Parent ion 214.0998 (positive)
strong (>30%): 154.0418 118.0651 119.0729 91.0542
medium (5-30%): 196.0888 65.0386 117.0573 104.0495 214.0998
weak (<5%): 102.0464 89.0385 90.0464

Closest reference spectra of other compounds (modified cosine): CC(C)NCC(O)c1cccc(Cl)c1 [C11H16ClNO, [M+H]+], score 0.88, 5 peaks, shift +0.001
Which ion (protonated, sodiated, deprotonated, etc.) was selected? [M+H]+
Exact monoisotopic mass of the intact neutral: 213.0920
Identify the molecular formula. C11H16ClNO
MS2 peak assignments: 154.0418 C8H9ClN+, 119.0729 C8H9N+, 118.0651 C8H8N+
Precursor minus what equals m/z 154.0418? C3H8O
Structural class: Benzene and substituted derivatives / Halobenzenes
Top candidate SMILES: c1(Cl)ccccc1C(O)CNC(C)C
Give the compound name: Clorprenaline
Which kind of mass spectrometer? Orbitrap ID-X, MSn scans merged into one pseudo-MS2
Which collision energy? NCE 20/30/40/60 merged
